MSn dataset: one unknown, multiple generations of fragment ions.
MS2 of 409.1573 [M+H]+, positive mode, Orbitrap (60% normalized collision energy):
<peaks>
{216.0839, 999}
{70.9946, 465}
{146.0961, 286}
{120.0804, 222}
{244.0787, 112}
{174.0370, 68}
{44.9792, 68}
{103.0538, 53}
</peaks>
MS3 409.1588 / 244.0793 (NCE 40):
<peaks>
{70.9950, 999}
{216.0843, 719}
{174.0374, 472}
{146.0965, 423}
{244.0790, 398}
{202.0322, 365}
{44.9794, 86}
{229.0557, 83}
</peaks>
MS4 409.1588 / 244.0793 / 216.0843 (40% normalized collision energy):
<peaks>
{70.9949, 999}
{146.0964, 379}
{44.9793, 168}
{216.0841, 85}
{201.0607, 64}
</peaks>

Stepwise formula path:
C23H25N2O3S+, minus C9H11NO2 gives C14H14NOS+, minus CO gives C13H14NS+
{"formula": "C23H24N2O3S", "smiles": "CC(C)c1ccc(-c2nc(CC(=O)NC(Cc3ccccc3)C(=O)O)cs2)cc1"}
